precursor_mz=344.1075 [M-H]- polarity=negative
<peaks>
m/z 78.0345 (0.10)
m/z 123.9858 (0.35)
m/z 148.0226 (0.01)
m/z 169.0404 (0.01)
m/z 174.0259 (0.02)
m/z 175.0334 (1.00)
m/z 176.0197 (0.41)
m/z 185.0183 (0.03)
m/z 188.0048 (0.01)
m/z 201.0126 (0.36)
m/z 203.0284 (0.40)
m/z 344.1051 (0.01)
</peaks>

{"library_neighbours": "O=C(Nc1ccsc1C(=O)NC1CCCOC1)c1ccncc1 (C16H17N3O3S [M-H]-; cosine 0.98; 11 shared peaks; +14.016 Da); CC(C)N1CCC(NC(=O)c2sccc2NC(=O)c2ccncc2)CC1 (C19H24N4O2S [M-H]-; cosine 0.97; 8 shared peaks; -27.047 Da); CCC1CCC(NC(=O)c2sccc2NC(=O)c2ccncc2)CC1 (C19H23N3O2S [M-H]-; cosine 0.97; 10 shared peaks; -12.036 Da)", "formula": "C17H19N3O3S", "fragments": "203.0284 C10H7N2OS-; 201.0126 C10H5N2OS-; 175.0334 C9H7N2S-; 123.9858 C5H2NOS-; 78.0345 C5H4N-", "name": "N-{2-[(oxepan-4-yl)carbamoyl]thiophen-3-yl}pyridine-4-carboxamide", "smiles": "O=C(Nc1ccsc1C(=O)NC1CCCOCC1)c1ccncc1", "instrument": "Bruker timsTOF Pro 2", "collision_energy": "40 eV", "ccs": "179.8"}
